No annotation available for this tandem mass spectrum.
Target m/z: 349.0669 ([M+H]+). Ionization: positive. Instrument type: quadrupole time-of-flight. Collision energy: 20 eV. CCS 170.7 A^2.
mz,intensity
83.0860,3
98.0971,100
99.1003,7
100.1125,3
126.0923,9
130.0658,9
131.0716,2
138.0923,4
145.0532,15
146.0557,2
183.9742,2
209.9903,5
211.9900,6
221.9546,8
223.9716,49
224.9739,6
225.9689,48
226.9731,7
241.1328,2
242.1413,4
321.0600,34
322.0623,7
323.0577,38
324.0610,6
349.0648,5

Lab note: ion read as [M+H]+, so M = 349.0669 - 1.0073 = 348.0596 Da.
The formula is C15H17BrN4O (+3.0 ppm, RDBE 9).
Consistent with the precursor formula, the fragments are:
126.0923 C7H12NO+, loss of C8H6BrN3
98.0971 C6H12N+, loss of C9H6BrN3O
83.0860 C6H11+, loss of C9H7BrN4O
Bond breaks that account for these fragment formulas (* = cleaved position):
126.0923 *C(=O)N1CCCCCC1
98.0971 *N1CCCCCC1
83.0860 *CCCCCC*
Verdict: c1(Br)ccccc1-n1cc(C(=O)N2CCCCCC2)nn1 (formula C15H17BrN4O).
